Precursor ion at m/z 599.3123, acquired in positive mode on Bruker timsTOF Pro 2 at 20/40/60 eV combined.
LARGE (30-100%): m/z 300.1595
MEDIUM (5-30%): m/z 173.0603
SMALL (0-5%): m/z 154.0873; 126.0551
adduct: [2M+H]+
formula: C18H21NO3
precursor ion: C36H43N2O6+
smiles: Cc1cc2occ(C(=O)N3CCC4(CCOC4)C3)c2cc1C
